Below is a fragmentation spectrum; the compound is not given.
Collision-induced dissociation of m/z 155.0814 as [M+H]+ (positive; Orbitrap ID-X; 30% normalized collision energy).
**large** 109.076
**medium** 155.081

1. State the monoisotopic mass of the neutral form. 154.0742
2. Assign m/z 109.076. C6H9N2+
3. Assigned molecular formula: C7H10N2O2
4. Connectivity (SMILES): Cc1c(CC(=O)O)cnn1C
